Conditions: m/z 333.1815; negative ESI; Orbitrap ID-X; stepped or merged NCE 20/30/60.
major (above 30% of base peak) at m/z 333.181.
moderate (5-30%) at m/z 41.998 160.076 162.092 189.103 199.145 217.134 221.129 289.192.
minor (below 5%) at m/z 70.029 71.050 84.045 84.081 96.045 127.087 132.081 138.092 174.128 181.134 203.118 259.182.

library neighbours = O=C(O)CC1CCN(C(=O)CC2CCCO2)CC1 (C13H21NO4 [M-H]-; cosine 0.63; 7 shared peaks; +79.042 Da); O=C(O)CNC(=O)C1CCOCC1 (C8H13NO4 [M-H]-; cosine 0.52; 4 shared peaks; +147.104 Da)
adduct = [M-H]-
candidate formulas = C18H26N2O4 (-1.4 ppm), C13H26F4N2O3 (+2.5 ppm), C9H25F3N8S (+3.8 ppm), C15H27FN2O5 (-4.9 ppm), C11H23F5N6 (-5.0 ppm); 14 CHNOPSFCl formulas within 5 ppm
formula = C18H26N2O4
diagnostic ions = 41.998 = cyanate
smiles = CC(C)C1CN(C(C)C(=O)NCc2ccc(C(=O)O)cc2)CCO1
